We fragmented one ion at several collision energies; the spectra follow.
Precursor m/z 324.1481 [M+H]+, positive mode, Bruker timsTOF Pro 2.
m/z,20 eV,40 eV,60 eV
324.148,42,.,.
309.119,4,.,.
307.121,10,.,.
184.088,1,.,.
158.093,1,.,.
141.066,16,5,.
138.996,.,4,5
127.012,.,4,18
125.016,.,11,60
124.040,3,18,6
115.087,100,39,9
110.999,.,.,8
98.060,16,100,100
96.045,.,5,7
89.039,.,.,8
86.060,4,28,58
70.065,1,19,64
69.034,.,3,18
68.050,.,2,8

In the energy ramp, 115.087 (C5H11N2O+) starts as the base peak and 98.060 (C5H8NO+) ends as it.
{"fragments": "141.066 C6H9N2O2+; 125.016 C7H6Cl+; 124.040 C6H6NO2+; 115.087 C5H11N2O+; 98.060 C5H8NO+; 86.060 C4H8NO+; 70.065 C4H8N+; 69.034 C4H5O+", "formula": "C16H22ClN3O2", "smiles": "C(N)(=O)C1CCN(C(=O)NCC(C)(C)c2ccccc2Cl)C1"}
